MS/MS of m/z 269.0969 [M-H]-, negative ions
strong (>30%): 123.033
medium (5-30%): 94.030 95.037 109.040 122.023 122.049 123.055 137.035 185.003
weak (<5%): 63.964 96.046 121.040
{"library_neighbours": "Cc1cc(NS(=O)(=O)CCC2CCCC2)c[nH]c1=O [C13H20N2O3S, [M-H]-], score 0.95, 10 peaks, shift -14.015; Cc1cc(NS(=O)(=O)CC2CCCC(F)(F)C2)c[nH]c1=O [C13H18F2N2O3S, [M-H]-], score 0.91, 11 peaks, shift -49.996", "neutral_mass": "270.1038", "formula": "C12H18N2O3S", "fragments": "123.055 C6H7N2O-; 122.049 C6H6N2O-; 109.040 C5H5N2O-; 95.037 C5H5NO-; 94.030 C5H4NO-", "smiles": "[nH]1cc(NS(=O)(=O)CCC2(C)CC2)cc(C)c1=O", "instrument": "Bruker timsTOF Pro 2", "collision_energy": "60 eV", "ccs": "165.4"}
